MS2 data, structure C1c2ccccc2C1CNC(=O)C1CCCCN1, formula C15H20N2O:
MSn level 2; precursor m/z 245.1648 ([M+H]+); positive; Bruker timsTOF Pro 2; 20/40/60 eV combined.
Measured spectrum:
Large: [84.082 [C5H10N+]]
Medium: [91.055 [C7H7+]; 115.055 [C9H7+]; 117.071 [C9H9+]; 245.166 [C15H21N2O+]]
Small: [134.097 [C9H12N+]]
CCS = 155.8
